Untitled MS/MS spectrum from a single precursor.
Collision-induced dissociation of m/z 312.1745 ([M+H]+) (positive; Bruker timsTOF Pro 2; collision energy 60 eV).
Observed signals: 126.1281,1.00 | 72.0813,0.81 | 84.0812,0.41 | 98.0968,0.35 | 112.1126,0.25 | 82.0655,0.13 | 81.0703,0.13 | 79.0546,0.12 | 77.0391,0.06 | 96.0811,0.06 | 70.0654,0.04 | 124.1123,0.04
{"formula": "C15H25N3O2S", "smiles": "CCN1CCCCC1CNc1ccccc1S(=O)(=O)NC"}
